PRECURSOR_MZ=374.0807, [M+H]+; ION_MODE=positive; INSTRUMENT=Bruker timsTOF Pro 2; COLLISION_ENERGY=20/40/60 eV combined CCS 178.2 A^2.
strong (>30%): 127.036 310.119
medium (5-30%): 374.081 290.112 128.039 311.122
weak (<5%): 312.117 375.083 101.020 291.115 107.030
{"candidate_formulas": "C20H12ClN5O (+1.0 ppm), C15H17F2N3O2S2 (+1.1 ppm), C23H10F3NO (+5.3 ppm), C10H20N3O8PS (+6.8 ppm), C12H19Cl2F2N5S (+7.5 ppm); 147 CHNOPSFCl formulas within 10 ppm", "formula": "C15H17F2N3O2S2", "precursor_ion": "C15H18F2N3O2S2+", "groups": "sulfonamide; benzene ring; aryl fluoride", "smiles": "O=S(=O)(Cc1ccc(F)cc1F)Nc1nnc(CC2CCCC2)s1", "name": "N-[5-(cyclopentylmethyl)-1,3,4-thiadiazol-2-yl]-1-(2,4-difluorophenyl)methanesulfonamide"}
